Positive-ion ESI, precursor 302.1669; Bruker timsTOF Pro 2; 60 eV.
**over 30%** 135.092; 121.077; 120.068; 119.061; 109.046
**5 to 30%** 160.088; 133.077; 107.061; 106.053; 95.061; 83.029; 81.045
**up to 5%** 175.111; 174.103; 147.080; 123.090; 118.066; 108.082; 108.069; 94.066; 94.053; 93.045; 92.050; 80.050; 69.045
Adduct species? [M+H]+. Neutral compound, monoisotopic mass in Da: 301.1590. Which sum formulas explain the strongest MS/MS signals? 147.080 C10H11O+, 120.068 C7H8N2+, 109.046 C7H6F+, 95.061 C5H7N2+, 81.045 C4H5N2+. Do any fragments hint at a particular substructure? 109.046 = fluorobenzyl. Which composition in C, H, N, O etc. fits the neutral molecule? C17H20FN3O. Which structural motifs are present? amide; benzene ring; imidazole; aryl fluoride. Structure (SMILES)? CN(CC1CCn2ccnc2C1)C(=O)Cc1cccc(F)c1.
